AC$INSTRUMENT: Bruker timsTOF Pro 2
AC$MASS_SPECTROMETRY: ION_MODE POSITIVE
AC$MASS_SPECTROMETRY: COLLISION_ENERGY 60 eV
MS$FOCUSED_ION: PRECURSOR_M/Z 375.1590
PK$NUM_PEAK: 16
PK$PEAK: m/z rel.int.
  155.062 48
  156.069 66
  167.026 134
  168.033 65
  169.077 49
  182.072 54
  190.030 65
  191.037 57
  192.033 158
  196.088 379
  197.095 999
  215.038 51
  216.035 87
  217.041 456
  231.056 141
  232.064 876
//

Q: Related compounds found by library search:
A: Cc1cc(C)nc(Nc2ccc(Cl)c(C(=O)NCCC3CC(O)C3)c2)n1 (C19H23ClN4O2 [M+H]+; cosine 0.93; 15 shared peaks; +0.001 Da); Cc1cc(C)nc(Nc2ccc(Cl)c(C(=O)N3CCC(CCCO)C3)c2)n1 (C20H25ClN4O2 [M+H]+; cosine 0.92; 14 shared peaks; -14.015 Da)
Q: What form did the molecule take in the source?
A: [M+H]+
Q: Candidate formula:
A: C19H23ClN4O2
Q: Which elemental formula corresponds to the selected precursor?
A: C19H24ClN4O2+
Q: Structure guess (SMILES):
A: Cc1cc(C)nc(Nc2ccc(Cl)c(C(=O)N3CCCC(C)(O)C3)c2)n1
